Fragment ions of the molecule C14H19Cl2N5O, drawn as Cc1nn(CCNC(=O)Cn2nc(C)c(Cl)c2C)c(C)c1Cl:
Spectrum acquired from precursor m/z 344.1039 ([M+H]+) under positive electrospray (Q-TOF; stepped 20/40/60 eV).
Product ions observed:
<pre>
143.0376, 100% C6H8ClN2+
171.0327, 9% C7H8ClN2O+
174.0797, 13% C7H13ClN3+
214.0748, 49% C9H13ClN3O+
344.1046, 28% C14H20Cl2N5O+
</pre>
